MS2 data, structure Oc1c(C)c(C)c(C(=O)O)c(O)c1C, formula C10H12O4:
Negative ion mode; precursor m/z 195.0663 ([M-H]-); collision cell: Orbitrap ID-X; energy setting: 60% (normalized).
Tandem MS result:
151.076	3	C9H11O2-
149.060	10	C9H9O2-
136.053	3	C8H8O2-
109.066	6	C7H9O-
95.050	4
81.034	2
55.019	100
41.003	2
